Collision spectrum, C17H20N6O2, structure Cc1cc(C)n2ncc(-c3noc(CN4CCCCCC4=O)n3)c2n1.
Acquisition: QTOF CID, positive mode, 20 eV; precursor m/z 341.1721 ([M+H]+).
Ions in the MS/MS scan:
1) 98.097 [6]
2) 126.092 [67]
3) 154.087 [100]
4) 188.093 [4]
5) 341.172 [8]
